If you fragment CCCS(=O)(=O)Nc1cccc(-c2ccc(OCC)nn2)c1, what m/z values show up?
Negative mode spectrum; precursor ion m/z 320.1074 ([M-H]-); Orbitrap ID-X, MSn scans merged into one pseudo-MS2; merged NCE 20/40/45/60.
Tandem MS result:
|Product m/z|norm. int.|
|---|---|
|320.106|1.00|
|186.067|0.41|
|214.098|0.39|
|213.090|0.37|
|292.076|0.37|
|185.059|0.25|
|41.003|0.15|
|114.035|0.07|
|184.051|0.05|
|41.998|0.05|
|212.083|0.04|
|187.051|0.04|
|222.058|0.03|
|157.053|0.03|
|158.048|0.02|
|156.045|0.02|
|155.038|0.02|
|115.030|0.02|
